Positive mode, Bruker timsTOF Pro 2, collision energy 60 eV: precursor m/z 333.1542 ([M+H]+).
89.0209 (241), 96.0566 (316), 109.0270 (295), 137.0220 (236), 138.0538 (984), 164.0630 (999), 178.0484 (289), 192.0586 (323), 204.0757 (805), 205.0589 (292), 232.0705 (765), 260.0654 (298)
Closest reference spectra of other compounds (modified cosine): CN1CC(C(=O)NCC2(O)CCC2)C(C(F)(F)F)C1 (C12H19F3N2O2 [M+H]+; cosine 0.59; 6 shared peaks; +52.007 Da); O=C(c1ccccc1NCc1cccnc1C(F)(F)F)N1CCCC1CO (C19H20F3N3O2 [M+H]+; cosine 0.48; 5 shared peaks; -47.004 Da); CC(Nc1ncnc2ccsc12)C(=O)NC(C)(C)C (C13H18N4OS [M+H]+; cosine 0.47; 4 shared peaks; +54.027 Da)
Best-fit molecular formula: C14H19F3N4O2
Report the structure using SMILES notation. CC(C)COc1cncc(N2CC(C(N)=O)C(C(F)(F)F)C2)n1
